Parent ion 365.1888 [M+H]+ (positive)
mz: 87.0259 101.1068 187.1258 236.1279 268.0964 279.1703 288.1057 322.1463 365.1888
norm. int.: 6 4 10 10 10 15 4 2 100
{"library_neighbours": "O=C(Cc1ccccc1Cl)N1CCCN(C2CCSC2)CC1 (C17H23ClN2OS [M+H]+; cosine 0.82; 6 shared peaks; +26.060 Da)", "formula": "C19H28N2O3S", "rdbe": "7", "smiles": "COc1ccc(CC(=O)N2CCCN(C3CCSC3)CC2)cc1OC", "instrument": "Orbitrap ID-X", "collision_energy": "NCE 20"}
